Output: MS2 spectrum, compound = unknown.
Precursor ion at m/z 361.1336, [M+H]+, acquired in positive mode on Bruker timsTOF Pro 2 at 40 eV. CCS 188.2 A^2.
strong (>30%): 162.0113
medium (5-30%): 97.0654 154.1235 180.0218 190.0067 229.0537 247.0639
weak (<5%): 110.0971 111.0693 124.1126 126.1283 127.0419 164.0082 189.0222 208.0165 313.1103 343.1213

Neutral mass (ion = [M+H]+): 361.1336 - 1.0073 = 360.1263 Da.
98 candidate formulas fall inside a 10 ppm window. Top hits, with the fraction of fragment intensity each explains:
C17H18ClFN6 -0.6 ppm, 93%
C15H22F2N4S2 +2.6 ppm, 92%
C22H17FN2O2 -3.0 ppm, 96%
C19H21ClN2O3 +6.3 ppm, 99%
Looks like C19H21ClN2O3 is the answer: fragments fit, +6.3 ppm, RDBE 10.
Which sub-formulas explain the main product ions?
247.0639 C13H12ClN2O+, loss of C6H10O2
229.0537 C13H10ClN2+, loss of C6H12O3
190.0067 C10H5ClNO+, loss of C9H17NO2
162.0113 C9H5ClN+, loss of C10H17NO3
154.1235 C9H16NO+, loss of C10H6ClNO2
The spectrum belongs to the C19H21ClN2O3 compound CC1CN(C(=O)c2ccc3ccc(Cl)cc3n2)CC2(CCOCC2)O1.
